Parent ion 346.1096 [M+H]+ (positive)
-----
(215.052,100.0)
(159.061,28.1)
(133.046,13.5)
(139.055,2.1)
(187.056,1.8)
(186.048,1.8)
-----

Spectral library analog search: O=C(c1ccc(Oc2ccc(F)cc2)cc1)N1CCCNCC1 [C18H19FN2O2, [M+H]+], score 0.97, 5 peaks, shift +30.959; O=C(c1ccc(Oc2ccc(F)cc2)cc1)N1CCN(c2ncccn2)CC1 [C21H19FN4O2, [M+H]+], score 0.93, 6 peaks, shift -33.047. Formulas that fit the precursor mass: C8H21Cl2N9S (+1.6 ppm), C18H16FNO5 (+3.1 ppm), C13H14F3N5O3 (-7.4 ppm), C11H13F2N7O4 (+7.6 ppm); 74 CHNOPSFCl formulas within 10 ppm. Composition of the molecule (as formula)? C18H16FNO5. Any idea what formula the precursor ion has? C18H17FNO5+. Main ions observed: 215.052 C13H8FO2+, 159.061 C11H8F+. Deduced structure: O=C(O)C1COCCN1C(=O)c1ccc(Oc2cccc(F)c2)cc1. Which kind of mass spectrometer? Bruker timsTOF Pro 2. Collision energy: 20/40/60 eV combined. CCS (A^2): 183.9.
